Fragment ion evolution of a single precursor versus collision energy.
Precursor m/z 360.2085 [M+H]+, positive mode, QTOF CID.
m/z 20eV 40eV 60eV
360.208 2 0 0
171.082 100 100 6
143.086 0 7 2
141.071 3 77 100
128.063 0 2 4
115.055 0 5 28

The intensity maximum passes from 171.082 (C12H11O+) at low energy to 141.071 (C11H9+) at high energy.
- Composition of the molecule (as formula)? C23H25N3O
- Enter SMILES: COc1ccc2ccccc2c1CNC(c1nc2ccccc2[nH]1)C(C)C
